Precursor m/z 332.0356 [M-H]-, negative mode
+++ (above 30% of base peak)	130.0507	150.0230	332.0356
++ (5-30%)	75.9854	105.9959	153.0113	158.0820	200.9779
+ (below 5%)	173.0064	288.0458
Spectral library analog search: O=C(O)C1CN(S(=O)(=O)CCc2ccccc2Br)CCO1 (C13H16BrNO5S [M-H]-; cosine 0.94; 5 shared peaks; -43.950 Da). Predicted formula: C13H16ClNO5S. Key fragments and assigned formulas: 150.0230 C4H8NO3S-, 130.0507 C5H8NO3-, 75.9854 CH2NOS-. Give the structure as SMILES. O=C(O)C1CN(S(=O)(=O)CCc2cccc(Cl)c2)CCO1. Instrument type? Bruker timsTOF Pro 2. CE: 20/40/60 eV combined. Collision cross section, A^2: 180.7.
